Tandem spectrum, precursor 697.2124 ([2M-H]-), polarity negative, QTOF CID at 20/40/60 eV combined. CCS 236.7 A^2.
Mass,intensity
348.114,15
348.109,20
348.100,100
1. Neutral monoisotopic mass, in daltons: 349.1096
2. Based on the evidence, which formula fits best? C16H19N3O4S
